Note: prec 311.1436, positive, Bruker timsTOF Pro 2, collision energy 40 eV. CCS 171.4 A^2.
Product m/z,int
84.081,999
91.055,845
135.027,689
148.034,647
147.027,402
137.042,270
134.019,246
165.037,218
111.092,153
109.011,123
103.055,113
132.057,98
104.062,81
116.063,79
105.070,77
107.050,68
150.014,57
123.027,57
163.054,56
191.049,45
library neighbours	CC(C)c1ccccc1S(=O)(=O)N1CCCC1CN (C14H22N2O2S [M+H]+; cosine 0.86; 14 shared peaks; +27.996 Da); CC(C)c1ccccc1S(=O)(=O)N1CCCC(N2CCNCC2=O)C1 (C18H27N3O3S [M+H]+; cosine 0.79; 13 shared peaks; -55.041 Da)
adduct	[M+H]+
formula	C15H22N2O3S
diagnostic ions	91.055 = benzyl/tropylium
smiles	CC(C)c1ccccc1S(=O)(=O)NC1CCCCNC1=O
